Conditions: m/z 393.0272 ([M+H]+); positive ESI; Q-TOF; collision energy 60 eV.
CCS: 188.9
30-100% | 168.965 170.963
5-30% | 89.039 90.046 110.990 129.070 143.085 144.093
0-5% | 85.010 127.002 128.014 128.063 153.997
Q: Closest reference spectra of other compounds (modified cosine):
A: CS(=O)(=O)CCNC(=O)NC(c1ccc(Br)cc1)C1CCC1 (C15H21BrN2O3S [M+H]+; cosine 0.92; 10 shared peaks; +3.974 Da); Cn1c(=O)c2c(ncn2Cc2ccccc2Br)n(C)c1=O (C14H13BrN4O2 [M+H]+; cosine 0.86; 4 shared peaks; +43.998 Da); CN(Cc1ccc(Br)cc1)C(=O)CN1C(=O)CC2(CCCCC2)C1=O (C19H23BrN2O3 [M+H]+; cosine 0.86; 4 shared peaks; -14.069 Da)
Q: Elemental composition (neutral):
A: C17H17BrN2O2S
Q: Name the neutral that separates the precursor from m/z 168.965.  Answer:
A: C10H12N2O2S
Q: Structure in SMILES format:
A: NC(=O)c1csc(C(=O)NC(c2ccc(Br)cc2)C2CCC2)c1
Q: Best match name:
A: N2-[(4-bromophenyl)(cyclobutyl)methyl]thiophene-2,4-dicarboxamide
